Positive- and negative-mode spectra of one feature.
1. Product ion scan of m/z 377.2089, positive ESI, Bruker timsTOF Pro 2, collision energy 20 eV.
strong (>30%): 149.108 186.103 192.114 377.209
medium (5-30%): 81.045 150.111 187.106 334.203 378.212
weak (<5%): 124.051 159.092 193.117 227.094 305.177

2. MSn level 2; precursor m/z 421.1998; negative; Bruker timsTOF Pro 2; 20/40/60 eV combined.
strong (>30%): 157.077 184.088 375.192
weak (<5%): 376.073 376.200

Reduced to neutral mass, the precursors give 376.2016 from 377.2089 as [M+H]+, 376.2016 from 421.1998 as [M+HCOO]-.
State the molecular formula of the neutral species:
C21H24N6O
For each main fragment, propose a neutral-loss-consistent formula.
from the [M+HCOO]- precursor, 376.200 C21H24N6O-, 375.192 C21H23N6O-, 184.088 C11H10N3-, 157.077 C10H9N2-
Write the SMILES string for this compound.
c1ccccc1-n1ncc2c1CN(C(=O)NCc1ccn(C3CCCC3)n1)C2
